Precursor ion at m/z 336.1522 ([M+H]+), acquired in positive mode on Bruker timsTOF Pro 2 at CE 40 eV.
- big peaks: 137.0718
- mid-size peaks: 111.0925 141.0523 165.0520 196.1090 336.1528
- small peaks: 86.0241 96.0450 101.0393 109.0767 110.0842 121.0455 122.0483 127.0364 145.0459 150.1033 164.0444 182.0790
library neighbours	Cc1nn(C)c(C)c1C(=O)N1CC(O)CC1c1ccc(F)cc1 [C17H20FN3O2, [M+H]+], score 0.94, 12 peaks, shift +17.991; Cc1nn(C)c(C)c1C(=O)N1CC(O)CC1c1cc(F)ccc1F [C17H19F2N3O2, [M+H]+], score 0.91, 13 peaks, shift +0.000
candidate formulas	C17H19F2N3O2 (+1.2 ppm), C12H22FN5O3S (+6.5 ppm), C23H17N3 (+8.0 ppm); 46 CHNOPSFCl formulas within 10 ppm
formula	C17H19F2N3O2
fragments	196.1090 C9H14N3O2+; 165.0520 C10H7F2+; 141.0523 C8H7F2+; 111.0925 C6H11N2+; 86.0241 C3H4NO2+
smiles	OC1CC(c2ccc(F)c(F)c2)N(C(=O)c2c(C)nn(C)c2C)C1
